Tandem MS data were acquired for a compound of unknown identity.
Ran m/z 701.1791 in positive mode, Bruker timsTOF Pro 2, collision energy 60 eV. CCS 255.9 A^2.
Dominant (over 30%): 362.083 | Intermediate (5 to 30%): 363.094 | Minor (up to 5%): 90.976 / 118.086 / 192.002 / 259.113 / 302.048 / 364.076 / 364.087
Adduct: [2M+Na]+
Formula: C16H18FNO4S
Smiles: COc1ccc(S(=O)(=O)NCCc2ccc(F)cc2)c(OC)c1
